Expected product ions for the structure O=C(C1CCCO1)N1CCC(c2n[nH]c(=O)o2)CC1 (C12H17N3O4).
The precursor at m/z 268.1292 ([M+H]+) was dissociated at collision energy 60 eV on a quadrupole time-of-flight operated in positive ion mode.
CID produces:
m/z;I(rel)
67.0553;9.5
68.0490;6.0
71.0495;100.0
80.0488;8.4
82.0529;3.8
84.0814;11.3
94.0652;9.5
95.0729;7.9
112.0757;4.8
125.0708;8.4
152.0831;3.8
